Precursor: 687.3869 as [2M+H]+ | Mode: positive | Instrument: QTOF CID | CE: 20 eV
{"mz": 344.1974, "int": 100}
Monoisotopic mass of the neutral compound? 343.1896
So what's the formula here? C19H25N3O3
